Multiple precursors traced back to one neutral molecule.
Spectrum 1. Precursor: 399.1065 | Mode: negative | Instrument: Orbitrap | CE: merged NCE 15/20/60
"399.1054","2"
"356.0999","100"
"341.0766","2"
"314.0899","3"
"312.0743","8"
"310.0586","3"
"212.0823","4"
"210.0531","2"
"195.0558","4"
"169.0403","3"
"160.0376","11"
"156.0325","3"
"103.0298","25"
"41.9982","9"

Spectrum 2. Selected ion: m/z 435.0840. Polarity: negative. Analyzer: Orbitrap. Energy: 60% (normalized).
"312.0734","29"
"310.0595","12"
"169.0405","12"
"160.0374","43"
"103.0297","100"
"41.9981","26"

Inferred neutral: 400.1138 from 399.1065 as [M-H]-; 400.1146 from 435.0840 as [M+Cl]-
{"formula": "C20H15F3N4O2", "fragments": "from the [M-H]- precursor, 356.0999 C19H13F3N3O-, 312.0743 C17H9F3N3-, 160.0376 C7H5F3N-, 103.0298 C6H3N2-, 41.9982 CNO-", "class": "Trifluoromethylbenzenes", "smiles": "CC(=O)C1=C(C)N(c2cccc(C(F)(F)F)c2)C(=O)NC1c1ccc(C#N)nc1"}
